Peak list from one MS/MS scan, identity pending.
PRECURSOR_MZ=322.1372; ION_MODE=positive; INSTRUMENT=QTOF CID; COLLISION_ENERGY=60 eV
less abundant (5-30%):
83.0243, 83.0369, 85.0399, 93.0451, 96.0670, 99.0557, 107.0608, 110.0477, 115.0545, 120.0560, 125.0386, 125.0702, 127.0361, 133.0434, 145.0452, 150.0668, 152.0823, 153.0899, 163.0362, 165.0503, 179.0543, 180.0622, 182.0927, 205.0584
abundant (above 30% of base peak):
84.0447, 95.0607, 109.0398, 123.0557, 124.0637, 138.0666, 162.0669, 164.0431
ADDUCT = [M+H]+
FRAGMENTS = 164.0431 C10H6F2+; 123.0557 C6H7N2O+; 84.0447 C4H6NO+
FORMULA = C16H17F2N3O2
SMILES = COc1cc(C)nc(N2CC(O)CC2c2ccc(F)c(F)c2)n1
